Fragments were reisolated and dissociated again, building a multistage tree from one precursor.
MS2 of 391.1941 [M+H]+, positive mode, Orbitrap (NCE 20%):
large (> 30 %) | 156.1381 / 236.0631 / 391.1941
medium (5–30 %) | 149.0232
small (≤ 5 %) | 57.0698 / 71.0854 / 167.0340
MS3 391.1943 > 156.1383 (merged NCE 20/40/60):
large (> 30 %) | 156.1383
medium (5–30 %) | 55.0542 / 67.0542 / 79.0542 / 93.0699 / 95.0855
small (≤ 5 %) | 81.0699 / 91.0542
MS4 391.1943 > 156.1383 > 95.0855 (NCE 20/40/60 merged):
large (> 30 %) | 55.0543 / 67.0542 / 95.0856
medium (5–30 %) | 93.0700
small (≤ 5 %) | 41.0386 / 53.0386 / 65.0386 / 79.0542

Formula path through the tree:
C20H25F2N4O2+ -(C11H7F2N3O)-> C9H18NO+ -(C2H7NO)-> C7H11+
- Proposed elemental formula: C20H24F2N4O2
- Putative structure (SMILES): N(C(=O)N1CCCC2(CCOCC2)C1)c1cc(-c2ccc(F)cc2F)nn1C
